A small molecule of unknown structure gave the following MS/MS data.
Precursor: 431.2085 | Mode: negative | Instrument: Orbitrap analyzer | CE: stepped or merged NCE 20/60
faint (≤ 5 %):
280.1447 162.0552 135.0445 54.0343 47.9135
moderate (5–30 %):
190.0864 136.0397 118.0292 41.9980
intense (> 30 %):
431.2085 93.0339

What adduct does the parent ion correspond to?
[M-H]-
Exact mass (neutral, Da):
432.2161
Substructure-indicative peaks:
41.9980 = cyanate
Elemental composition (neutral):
C25H28N4O3
Which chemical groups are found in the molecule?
amide; methoxy; benzene ring; piperidine; pyrazole
Which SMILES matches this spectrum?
COc1ccccc1C(=O)NC1CCN(C(=O)c2cc(-c3ccc(C)cc3C)n[nH]2)CC1
